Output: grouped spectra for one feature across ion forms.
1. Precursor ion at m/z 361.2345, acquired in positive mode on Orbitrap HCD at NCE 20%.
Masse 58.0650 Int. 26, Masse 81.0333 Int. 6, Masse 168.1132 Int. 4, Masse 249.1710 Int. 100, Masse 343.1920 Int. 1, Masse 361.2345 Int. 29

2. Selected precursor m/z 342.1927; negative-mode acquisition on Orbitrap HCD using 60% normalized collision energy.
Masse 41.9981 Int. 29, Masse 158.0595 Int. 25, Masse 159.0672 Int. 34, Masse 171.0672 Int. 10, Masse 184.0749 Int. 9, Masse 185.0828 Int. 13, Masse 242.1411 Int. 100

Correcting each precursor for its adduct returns 343.2007 from 361.2345 as [M+NH4]+; 343.2000 from 342.1927 as [M-H]-.
{"formula": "C18H25N5O2", "fragments": "from the [M+NH4]+ precursor, 249.1710 C13H21N4O+, 81.0333 C5H5O+, 58.0650 C3H8N+", "smiles": "C1CN(c2cc(-c3ccncc3)[nH]n2)CCCN1C(=O)OC(C)(C)C"}
